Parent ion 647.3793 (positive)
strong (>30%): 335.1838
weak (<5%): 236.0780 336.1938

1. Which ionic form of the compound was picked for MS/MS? [2M+Na]+
2. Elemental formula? C18H24N4O
3. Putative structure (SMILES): Cn1ccnc1C(NC(=O)NC1CCCCC1)c1ccccc1
4. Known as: 3-cyclohexyl-1-[(1-methyl-1H-imidazol-2-yl)(phenyl)methyl]urea
5. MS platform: Bruker timsTOF Pro 2
6. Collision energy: 20 eV
7. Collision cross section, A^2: 261.3
